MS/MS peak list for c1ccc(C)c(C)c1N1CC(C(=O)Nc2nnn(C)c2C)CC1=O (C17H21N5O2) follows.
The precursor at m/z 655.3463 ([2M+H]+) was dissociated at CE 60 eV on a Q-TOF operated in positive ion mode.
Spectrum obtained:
113.072 6
113.084 5
125.072 12
134.097 71
167.082 12
167.094 15
188.108 11
195.089 100
207.088 15
216.103 13
310.168 6
